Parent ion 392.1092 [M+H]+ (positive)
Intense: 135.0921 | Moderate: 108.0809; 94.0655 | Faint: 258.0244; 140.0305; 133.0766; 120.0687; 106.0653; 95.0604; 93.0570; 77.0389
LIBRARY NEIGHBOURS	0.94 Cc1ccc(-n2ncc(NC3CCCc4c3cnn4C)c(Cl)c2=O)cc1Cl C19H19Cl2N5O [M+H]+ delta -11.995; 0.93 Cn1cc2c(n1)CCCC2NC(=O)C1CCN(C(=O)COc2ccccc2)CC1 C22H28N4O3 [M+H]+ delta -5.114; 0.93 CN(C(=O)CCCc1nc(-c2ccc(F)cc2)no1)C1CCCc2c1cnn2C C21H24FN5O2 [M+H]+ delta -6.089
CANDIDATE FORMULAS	C18H16ClF2N5O (+2.0 ppm), C17H16F2N5O2P (+2.4 ppm), C12H19Cl2N9O2 (-5.0 ppm), C17H24Cl2FN3S (-8.4 ppm); 150 CHNOPSFCl formulas within 10 ppm
FORMULA	C18H16ClF2N5O
DIAGNOSTIC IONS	77.0389 = phenyl
SMILES	Cn1ncc2c1CCCC2Nc1cnn(-c2ccc(F)cc2F)c(=O)c1Cl
INSTRUMENT	Bruker timsTOF Pro 2
COLLISION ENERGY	60 eV
CCS	191.2
